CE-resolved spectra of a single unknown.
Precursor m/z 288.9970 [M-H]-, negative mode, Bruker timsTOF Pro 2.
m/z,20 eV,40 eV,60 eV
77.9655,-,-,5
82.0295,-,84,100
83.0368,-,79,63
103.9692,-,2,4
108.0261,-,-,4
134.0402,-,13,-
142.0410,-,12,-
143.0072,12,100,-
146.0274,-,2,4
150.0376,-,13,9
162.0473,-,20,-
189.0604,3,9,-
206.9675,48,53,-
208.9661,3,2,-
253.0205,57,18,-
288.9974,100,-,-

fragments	253.0205 C9H6FN4O2S-, 143.0072 C7H5ClF-, 83.0368 C2H3N4-
formula	C9H8ClFN4O2S
name	2-chloro-4-fluoro-5-methyl-N-(4H-1,2,4-triazol-3-yl)benzene-1-sulfonamide
smiles	c1(NS(=O)(=O)c2cc(C)c(F)cc2Cl)nnc[nH]1
